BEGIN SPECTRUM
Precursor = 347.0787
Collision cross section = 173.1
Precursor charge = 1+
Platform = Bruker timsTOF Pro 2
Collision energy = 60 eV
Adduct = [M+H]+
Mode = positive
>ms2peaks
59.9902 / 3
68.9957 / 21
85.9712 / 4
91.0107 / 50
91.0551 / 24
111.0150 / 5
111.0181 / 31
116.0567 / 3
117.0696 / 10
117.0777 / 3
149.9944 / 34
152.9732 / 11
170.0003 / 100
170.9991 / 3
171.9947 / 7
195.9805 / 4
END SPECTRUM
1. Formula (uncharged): C13H13F3N4O2S
2. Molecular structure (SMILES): O=C(Nc1nnc(C(F)(F)F)s1)NC(CO)Cc1ccccc1
